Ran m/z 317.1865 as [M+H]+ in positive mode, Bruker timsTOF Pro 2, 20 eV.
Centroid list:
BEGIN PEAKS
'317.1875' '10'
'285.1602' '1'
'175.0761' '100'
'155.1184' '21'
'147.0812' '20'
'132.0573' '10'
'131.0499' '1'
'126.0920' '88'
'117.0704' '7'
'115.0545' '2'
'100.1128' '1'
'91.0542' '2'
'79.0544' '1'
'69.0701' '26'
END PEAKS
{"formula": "C18H24N2O3", "smiles": "C#CCOc1cc(CNC(=O)N(C)CC2CCC2)ccc1OC"}
